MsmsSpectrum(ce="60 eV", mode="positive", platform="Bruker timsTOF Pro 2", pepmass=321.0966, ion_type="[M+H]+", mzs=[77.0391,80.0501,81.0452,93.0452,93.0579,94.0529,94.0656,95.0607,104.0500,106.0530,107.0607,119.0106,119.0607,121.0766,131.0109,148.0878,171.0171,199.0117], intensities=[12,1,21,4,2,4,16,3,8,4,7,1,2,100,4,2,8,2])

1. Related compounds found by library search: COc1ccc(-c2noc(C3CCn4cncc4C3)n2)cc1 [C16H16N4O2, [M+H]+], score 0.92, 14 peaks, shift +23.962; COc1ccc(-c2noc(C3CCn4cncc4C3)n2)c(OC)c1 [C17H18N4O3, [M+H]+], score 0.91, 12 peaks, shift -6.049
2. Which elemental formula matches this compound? C15H11F3N4O
3. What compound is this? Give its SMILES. Fc1cc(-c2noc(C3CCn4cncc4C3)n2)cc(F)c1F
